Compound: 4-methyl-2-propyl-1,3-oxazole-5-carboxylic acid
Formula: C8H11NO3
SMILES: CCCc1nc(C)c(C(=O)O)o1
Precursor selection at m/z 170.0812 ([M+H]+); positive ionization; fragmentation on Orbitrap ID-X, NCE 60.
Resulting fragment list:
s 30-100%: 141.042 [C6H7NO3+],97.052 [C5H7NO+],67.041 [C4H5N+] | m 5-30%: 126.091 [C7H12NO+],69.057 [C4H7N+],68.049 [C4H6N+],55.018,54.034 [C3H4N+],43.041,43.018,42.034,41.026
